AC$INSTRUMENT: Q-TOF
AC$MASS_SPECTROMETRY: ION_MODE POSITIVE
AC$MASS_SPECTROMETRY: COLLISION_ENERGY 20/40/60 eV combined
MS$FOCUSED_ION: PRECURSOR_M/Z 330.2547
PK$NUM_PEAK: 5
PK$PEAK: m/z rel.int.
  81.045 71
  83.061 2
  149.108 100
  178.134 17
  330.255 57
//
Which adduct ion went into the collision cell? [M+H]+. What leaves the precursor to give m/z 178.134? C10H16O. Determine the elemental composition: C20H31N3O. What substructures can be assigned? tertiary amine, pyrazole. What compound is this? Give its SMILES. c1cn(C2CCCC2)nc1CN1CC2(CCC2)C1C1CCOCC1.
